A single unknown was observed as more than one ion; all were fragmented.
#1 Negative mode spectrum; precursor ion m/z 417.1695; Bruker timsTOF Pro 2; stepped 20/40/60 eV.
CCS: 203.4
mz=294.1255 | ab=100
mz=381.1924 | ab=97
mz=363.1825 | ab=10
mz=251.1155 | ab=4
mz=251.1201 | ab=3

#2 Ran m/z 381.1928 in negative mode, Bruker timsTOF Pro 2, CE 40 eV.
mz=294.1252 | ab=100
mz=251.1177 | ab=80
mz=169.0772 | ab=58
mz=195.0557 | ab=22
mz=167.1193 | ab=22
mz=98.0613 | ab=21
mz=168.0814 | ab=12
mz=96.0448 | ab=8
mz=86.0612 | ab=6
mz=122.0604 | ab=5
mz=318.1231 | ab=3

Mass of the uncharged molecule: 382.2001 from 417.1695 as [M+Cl]-; 382.2001 from 381.1928 as [M-H]-.
{"formula": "C21H26N4O3", "fragments": "from the [M-H]- precursor, 294.1252 C17H16N3O2-, 251.1177 C16H15N2O-, 195.0557 C12H7N2O-, 169.0772 C11H9N2-, 167.1193 C9H15N2O-", "smiles": "CN(C)C(=O)CC1(O)CCCN(C(=O)Nc2ccnc(-c3ccccc3)c2)C1", "name": "3-[(dimethylcarbamoyl)methyl]-3-hydroxy-N-(2-phenylpyridin-4-yl)piperidine-1-carboxamide"}
